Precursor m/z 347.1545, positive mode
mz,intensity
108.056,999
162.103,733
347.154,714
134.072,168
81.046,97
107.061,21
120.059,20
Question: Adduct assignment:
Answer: [M+H]+
Question: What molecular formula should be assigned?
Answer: C17H22N4O2S
Question: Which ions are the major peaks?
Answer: 162.103 C9H12N3+; 134.072 C7H8N3+; 108.056 C5H6N3+; 81.046 C4H5N2+
Question: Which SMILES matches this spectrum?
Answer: CCS(=O)(=O)c1ccccc1NC1CCN(c2cccnn2)CC1
Question: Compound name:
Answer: N-[2-(ethanesulfonyl)phenyl]-1-(pyridazin-3-yl)piperidin-4-amine
Question: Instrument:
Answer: Bruker timsTOF Pro 2
Question: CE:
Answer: stepped 20/40/60 eV
Question: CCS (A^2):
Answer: 173.9
